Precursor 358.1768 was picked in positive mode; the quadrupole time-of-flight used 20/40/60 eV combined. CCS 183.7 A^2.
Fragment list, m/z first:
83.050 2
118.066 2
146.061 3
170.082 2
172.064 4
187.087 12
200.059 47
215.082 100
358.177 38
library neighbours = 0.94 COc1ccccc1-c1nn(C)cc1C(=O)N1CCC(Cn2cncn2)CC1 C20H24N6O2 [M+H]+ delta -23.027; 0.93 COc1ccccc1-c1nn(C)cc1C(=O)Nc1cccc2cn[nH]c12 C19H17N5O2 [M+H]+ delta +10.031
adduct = [M+H]+
neutral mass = 357.1689
formula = C19H23N3O4
groups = amide, methoxy, benzene ring, morpholine, pyrazole
smiles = COc1ccccc1-c1nn(C)cc1C(=O)N1CCOC2(CCOC2)C1
name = 9-[3-(2-methoxyphenyl)-1-methyl-1H-pyrazole-4-carbonyl]-2,6-dioxa-9-azaspiro[4.5]decane
